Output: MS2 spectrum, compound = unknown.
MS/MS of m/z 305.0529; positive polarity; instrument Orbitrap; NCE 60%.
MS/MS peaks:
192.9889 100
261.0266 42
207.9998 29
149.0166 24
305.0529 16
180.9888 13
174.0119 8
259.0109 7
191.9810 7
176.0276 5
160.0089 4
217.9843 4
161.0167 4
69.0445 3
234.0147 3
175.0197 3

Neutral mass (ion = [M+H]+): 305.0529 - 1.0073 = 304.0456 Da.
Mass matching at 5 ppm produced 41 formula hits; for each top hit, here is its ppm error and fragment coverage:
C9H9FN4O7 +0.3 ppm, 80%
C8H15F2N2O4PS -0.6 ppm, 83%
C7H11F3N4O4S +1.0 ppm, 89%
C13H12N4OS2 +1.2 ppm, 99%
best_formula=C13H12N4OS2 ppm_error=+1.2 rdbe=10
Reading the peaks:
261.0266 C11H9N4S2+, loss of C2H4O
259.0109 C11H7N4S2+, loss of C2H6O
217.9843 C9H4N3S2+, loss of morpholine (C4H9NO)
149.0166 C7H5N2S+, loss of C6H8N2OS
Likely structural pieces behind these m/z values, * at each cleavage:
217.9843 *c1nc(-c2ccc3nsnc3c2)cs1
Conclusion: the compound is c1cc2nsnc2cc1-c1csc(N2CCOCC2)n1, formula C13H12N4OS2.
